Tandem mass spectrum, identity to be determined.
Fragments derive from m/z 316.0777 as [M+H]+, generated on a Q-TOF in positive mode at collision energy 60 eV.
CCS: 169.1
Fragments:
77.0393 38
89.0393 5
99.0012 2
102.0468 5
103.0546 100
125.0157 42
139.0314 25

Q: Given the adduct [M+H]+, what is the neutral mass? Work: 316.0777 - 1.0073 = 315.0704 Da.
Of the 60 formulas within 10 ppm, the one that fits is C14H18ClNO3S (+2.6 ppm, RDBE 6).
My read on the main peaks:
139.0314 C8H8Cl+, loss of C6H11NO3S
125.0157 C7H6Cl+, loss of C7H13NO3S; chlorobenzyl
103.0546 C8H7+, loss of C6H12ClNO3S
89.0393 C7H5+, loss of C7H14ClNO3S
77.0393 C6H5+, loss of C8H14ClNO3S; phenyl
The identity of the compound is CC1C(NC(=O)CCc2ccccc2Cl)CCS1(=O)=O, formula C14H18ClNO3S.
Alternative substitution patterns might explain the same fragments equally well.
